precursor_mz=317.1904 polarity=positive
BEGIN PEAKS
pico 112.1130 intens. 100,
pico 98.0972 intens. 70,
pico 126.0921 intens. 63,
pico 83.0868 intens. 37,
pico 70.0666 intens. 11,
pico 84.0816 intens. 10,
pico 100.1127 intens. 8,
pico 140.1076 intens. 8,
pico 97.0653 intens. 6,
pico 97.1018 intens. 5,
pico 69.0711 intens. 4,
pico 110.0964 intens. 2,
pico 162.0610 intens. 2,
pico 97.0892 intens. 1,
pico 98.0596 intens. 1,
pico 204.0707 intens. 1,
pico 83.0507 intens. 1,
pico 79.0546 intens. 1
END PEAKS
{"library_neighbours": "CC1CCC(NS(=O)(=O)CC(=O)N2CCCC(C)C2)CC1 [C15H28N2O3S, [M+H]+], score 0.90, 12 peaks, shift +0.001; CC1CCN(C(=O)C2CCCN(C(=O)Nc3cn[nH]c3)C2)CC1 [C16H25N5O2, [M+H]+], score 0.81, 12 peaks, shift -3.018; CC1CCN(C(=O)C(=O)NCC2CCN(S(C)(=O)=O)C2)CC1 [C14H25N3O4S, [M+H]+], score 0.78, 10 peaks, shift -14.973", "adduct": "[M+H]+", "formula": "C15H28N2O3S", "fragments": "126.0921 C7H12NO+, 112.1130 C7H14N+, 98.0972 C6H12N+", "groups": "amide, sulfonamide, piperidine", "smiles": "CC1CCC(NS(=O)(=O)CC(=O)N2CCC(C)CC2)CC1", "instrument": "Bruker timsTOF Pro 2", "collision_energy": "60 eV", "ccs": "177.6"}
